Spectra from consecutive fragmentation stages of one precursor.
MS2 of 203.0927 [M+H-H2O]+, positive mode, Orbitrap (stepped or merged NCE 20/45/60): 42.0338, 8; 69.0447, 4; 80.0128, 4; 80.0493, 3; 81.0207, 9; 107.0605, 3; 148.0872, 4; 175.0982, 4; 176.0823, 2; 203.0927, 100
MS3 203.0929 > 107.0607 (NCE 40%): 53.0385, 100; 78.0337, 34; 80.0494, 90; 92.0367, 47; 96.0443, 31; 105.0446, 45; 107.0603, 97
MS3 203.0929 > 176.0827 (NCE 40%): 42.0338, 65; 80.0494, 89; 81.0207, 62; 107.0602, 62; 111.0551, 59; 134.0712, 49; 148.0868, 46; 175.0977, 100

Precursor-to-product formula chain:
C10H11N4O+ -(C4H4N2O)-> C6H7N2+
C10H11N4O+ -(CHN)-> C9H10N3O+
{"formula": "C10H12N4O2", "smiles": "n1(C)nc(C)c(C(=O)O)c1-n1cc(C)cn1"}
